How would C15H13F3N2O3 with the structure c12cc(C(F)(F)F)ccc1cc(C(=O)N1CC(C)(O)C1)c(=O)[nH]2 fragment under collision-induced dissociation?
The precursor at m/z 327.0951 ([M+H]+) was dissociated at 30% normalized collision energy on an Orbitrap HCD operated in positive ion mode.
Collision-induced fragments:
[327.0950,12%][C15H14F3N2O3+] [258.0370,100%] [240.0268,8%][C11H5F3NO2+] [88.0754,9%][C4H10NO+] [70.0649,7%][C4H8N+]
